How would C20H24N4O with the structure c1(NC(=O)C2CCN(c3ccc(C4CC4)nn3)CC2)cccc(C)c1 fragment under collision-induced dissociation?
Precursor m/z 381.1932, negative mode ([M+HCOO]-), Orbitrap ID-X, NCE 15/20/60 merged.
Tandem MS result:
1) 44.9977 (37)
2) 106.0655 (48) C7H8N-
3) 134.0715 (26) C7H8N3-
4) 335.1877 (100)
